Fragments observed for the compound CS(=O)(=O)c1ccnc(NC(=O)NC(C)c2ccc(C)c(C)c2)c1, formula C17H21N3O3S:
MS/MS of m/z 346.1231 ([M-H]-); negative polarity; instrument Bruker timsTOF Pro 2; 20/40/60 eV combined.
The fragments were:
mass/charge	RelativeIntensity	assignment
78.986	3	CH3O2S-
92.038	13	C5H4N2-
107.062	5
156.000	13	C5H4N2O2S-
171.023	100	C6H7N2O2S-
346.124	8	C17H20N3O3S-
